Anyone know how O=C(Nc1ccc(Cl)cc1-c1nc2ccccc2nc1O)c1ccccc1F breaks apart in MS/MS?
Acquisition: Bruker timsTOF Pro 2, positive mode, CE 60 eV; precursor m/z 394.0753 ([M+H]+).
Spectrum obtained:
74.015 5 | 75.023 9 | 95.029 100 | 123.024 68
CCS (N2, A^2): 190.3
